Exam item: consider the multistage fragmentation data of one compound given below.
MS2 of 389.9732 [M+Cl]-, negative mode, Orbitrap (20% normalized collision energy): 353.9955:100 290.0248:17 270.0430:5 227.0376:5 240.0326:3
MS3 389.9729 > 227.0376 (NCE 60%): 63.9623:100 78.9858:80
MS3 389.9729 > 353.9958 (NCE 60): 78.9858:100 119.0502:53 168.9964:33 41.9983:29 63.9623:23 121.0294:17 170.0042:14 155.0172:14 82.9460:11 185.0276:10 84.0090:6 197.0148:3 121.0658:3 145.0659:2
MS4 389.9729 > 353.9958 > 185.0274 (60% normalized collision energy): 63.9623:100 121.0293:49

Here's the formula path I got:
C12H15Cl3NO5S- -(C2H4Cl3NO)-> C10H11O4S-
C12H15Cl3NO5S- -(ClH)-> C12H14Cl2NO5S- -(C4H5Cl2NO2)-> C8H9O3S-
Question: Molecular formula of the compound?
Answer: C12H15Cl2NO5S
Question: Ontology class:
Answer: Benzenesulfonyl compounds
Question: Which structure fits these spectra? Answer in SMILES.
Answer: ClC(Cl)C(=O)NC(CO)C(O)c1ccc(S(C)(=O)=O)cc1
Question: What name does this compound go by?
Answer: thiamphenicol
